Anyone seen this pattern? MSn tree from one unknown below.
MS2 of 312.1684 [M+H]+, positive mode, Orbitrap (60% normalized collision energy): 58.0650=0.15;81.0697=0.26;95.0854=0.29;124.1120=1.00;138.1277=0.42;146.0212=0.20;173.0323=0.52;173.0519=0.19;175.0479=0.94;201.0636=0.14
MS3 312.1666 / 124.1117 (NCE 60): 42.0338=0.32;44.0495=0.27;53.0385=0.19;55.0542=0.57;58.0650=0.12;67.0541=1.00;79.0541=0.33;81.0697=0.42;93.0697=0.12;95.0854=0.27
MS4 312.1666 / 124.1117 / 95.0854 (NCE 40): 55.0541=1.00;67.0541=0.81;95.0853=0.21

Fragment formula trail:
C16H21F3N3+, minus C8H7F3N2 gives C8H14N+, minus CH3N gives C7H11+
Formula: C16H20F3N3
Smiles: FC(F)(F)c1cc(N2CC(N3CC4CCCC4C3)C2)ccn1
Name: 4-(3-{octahydrocyclopenta[c]pyrrol-2-yl}azetidin-1-yl)-2-(trifluoromethyl)pyridine
